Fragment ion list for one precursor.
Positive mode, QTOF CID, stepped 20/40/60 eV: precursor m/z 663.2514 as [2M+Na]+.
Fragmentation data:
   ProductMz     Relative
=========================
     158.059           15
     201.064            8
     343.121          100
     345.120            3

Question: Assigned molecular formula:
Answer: C15H20N4O2S
Question: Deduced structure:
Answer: Cc1cc(C)c(CNC(=O)N(C)Cc2cnc(C)s2)c(=O)[nH]1
